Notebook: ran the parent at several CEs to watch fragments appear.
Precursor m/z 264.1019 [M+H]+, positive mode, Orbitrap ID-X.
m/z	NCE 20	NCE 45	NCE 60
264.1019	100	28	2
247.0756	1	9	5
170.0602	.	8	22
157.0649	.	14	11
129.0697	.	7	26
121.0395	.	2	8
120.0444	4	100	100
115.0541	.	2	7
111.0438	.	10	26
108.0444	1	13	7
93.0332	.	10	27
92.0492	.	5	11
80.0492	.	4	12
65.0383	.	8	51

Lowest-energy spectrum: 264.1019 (C17H14NO2+) on top. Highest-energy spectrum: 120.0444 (C7H6NO+) on top.
1. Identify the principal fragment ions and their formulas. 170.0602 C11H8NO+; 129.0697 C10H9+; 120.0444 C7H6NO+; 93.0332 C6H5O+; 92.0492 C6H6N+; 65.0383 C5H5+
2. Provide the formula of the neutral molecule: C17H13NO2
3. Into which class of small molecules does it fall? Benzenoids > Naphthalenes > Naphthols and derivatives
4. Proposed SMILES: Oc1ccccc1N=Cc1c(O)ccc2ccccc12
5. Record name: HAMNO
